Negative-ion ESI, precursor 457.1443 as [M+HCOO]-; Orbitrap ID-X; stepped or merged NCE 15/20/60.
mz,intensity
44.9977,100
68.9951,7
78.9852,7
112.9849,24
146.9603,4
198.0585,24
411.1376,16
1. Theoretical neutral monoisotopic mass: 412.1457
2. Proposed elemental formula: C22H24N2O4S
3. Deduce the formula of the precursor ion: C23H25N2O6S-
4. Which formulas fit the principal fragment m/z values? 411.1376 C22H23N2O4S-, 198.0585 C9H12NO2S-
5. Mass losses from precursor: CH2O2 (formic acid from the adduct) to 411.1376
6. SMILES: Cc1ccc(N(Cc2ccc(C(=O)NCc3ccco3)cc2)S(C)(=O)=O)cc1C
